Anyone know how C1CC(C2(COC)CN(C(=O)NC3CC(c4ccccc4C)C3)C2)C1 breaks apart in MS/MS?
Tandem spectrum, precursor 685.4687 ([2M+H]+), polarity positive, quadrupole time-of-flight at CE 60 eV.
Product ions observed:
tall: 156.139 | medium: 343.239, 145.102, 95.087 | short: 182.118, 124.113
Collision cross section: 277.6
